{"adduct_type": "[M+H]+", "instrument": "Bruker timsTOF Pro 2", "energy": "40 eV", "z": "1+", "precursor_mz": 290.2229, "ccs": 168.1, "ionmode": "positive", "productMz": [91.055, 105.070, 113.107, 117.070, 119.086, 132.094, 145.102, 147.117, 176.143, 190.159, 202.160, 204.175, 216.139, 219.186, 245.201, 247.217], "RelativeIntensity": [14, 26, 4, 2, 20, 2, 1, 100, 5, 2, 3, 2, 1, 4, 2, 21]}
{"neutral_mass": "289.2154", "formula": "C17H27N3O", "diagnostic_ions": "91.055 = benzyl/tropylium", "smiles": "CC(C)c1ccc(CCN2CCCN(C(N)=O)CC2)cc1"}
